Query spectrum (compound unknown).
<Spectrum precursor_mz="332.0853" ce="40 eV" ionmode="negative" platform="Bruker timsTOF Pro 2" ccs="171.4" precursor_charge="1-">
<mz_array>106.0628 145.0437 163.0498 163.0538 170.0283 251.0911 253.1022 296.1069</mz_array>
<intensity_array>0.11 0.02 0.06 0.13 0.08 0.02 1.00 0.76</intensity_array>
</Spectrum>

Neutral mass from [M+Cl]-: 332.0853 - 34.9694 = 297.1159 Da.
33 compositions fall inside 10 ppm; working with C13H19N3O3S (+4.0 ppm; RDBE 6).
Fragment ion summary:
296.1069 C13H18N3O3S-, loss of hydrogen chloride (ClH)
253.1022 C12H17N2O2S-, loss of CH2ClNO
170.0283 C7H8NO2S-, loss of C6H11ClN2O
Which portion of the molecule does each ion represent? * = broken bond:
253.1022 *c1cc(S(=O)(=O)NC2CCCNC2)ccc1C
170.0283 *NS(=O)(=O)c1ccc(C)c(*)c1
Thus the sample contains 2-methyl-5-[(piperidin-3-yl)sulfamoyl]benzamide (C13H19N3O3S), drawn as Cc1ccc(S(=O)(=O)NC2CCCNC2)cc1C(N)=O.
